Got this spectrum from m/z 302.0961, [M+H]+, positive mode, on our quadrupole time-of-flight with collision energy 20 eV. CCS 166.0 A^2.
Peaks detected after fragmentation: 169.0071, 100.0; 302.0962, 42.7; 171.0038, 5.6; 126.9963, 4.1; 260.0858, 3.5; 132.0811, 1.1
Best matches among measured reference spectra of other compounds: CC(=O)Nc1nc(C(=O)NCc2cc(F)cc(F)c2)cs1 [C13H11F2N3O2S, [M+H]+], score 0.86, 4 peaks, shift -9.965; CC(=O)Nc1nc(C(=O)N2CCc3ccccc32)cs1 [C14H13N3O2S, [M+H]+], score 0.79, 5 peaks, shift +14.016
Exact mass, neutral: 301.0885
Which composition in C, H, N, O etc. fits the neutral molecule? C15H15N3O2S
Putative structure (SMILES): CC(=O)Nc1nc(C(=O)N2c3ccccc3CC2C)cs1
